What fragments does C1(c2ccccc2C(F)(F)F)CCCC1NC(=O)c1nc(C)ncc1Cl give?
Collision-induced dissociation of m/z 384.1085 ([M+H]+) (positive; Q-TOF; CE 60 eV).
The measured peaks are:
m/z|Rel. Int.
173.077|6
165.051|5
159.042|97
153.070|20
152.062|8
139.036|3
129.070|2
127.006|100
119.029|2
109.045|20
99.996|36
85.980|7
